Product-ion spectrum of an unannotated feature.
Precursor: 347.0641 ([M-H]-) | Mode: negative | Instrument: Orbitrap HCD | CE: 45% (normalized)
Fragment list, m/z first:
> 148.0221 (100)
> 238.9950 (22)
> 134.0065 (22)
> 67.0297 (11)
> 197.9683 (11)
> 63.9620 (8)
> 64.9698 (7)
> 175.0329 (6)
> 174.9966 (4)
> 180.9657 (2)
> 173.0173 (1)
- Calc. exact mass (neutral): 348.0715
- What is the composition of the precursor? C15H15N4O2S2-
- Which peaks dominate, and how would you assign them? 238.9950 C9H7N2O2S2-; 197.9683 C7H4NO2S2-; 134.0065 C7H4NS-; 67.0297 C3H3N2-; 63.9620 O2S-
- Which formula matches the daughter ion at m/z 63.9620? O2S-
- what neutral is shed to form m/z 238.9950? C6H8N2
- Give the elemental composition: C15H16N4O2S2
- Unsaturation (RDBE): 10
- Which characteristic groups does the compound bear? sulfonamide; pyridine; thiophene; pyrazole
- Structure, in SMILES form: O=S(=O)(NC1CC(Cn2cccn2)C1)c1cnc2ccsc2c1
